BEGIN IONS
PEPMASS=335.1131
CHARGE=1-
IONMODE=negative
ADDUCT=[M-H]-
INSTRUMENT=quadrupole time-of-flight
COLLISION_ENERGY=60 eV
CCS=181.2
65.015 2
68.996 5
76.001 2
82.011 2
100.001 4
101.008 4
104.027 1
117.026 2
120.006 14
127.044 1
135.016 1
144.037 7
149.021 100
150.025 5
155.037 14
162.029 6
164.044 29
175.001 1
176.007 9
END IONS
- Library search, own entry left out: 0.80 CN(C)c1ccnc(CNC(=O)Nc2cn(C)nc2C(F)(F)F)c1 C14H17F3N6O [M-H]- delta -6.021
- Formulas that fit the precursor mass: C16H15F3N4O (+1.7 ppm), C10H20ClF3N4O3 (+8.3 ppm), C18H18F2O4 (+9.1 ppm), C15H23Cl2FN2O (+9.6 ppm); 68 CHNOPSFCl formulas within 10 ppm
- Molecular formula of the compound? C16H15F3N4O
- Parent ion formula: C16H14F3N4O-
- Which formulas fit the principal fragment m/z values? 176.007 C5HF3N3O-, 164.044 C5H5F3N3-, 162.029 C5H3F3N3-, 144.037 C5H4F2N3-, 120.006 C4HF3N-
- The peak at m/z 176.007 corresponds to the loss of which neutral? C11H13N
- Can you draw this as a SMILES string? Cn1nc(C(F)(F)F)cc1NC(=O)Cc1cn(C)c2ccccc12
